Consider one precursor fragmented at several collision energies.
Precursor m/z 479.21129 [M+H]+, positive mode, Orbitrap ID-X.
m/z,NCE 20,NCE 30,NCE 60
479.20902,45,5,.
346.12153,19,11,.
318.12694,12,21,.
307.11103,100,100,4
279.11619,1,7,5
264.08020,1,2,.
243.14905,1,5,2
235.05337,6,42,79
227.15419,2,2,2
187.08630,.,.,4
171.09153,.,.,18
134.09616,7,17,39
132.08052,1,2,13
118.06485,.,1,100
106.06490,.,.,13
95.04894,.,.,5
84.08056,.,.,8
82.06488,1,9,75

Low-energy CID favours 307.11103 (C15H19N2O3S+), whereas high-energy CID favours 118.06485 (C8H8N+).
1. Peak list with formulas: 346.12153 C17H20N3O3S+; 318.12694 C16H20N3O2S+; 307.11103 C15H19N2O3S+; 235.05337 C11H11N2O2S+; 171.09153 C11H11N2+; 134.09616 C9H12N+; 132.08052 C9H10N+; 118.06485 C8H8N+
2. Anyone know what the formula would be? C26H30N4O3S
3. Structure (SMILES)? Cc1nn(-c2ccccc2)c(C)c1S(=O)(=O)N1CCC(C(=O)N2CCc3ccccc3C2)CC1
4. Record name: 2-{1-[(3,5-DIMETHYL-1-PHENYL-1H-PYRAZOL-4-YL)SULFONYL]PIPERIDINE-4-CARBONYL}-1,2,3,4-TETRAHYDROISOQUINOLINE
